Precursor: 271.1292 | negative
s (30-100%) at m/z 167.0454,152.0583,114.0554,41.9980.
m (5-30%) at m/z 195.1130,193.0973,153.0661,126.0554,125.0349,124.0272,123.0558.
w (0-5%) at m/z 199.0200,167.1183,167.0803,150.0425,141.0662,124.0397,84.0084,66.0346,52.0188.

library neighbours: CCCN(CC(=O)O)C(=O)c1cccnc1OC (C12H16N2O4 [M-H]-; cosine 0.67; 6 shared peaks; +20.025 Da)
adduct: [M-H]-
neutral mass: 272.1372
formula: C12H20N2O5
diagnostic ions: 41.9980 = cyanate
smiles: COC(=O)NC(C(=O)N1CCCC1C(=O)O)C(C)C
instrument: Orbitrap ID-X
collision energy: NCE 60
